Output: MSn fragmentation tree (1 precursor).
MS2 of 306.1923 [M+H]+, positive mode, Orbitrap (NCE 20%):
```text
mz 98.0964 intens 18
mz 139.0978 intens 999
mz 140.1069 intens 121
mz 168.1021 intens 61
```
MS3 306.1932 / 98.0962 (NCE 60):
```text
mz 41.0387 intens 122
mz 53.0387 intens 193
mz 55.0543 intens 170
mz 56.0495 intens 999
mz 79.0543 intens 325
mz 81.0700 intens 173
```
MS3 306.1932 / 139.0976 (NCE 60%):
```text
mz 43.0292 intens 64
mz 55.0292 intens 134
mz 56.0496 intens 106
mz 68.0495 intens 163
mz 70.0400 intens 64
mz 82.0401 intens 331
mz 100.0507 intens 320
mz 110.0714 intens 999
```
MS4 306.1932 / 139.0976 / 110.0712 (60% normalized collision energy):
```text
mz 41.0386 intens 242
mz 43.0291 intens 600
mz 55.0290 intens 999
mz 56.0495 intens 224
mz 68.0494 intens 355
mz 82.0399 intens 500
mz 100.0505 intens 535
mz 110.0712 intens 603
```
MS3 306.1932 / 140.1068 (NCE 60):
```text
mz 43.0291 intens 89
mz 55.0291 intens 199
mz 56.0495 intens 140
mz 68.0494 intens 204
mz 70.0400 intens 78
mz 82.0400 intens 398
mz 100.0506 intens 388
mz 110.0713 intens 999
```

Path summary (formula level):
C15H24N5O2+, minus C9H12N4O2 gives C6H12N+
C15H24N5O2+, minus C9H13NO2 gives C6H11N4+, minus CH3N gives C5H8N3+
C15H24N5O2+, minus C7H10N4O gives C8H14NO+
FORMULA: C15H23N5O2
SMILES: CC(=O)NC1(C(=O)N2CCC(c3ncn[nH]3)C2)CCCCC1
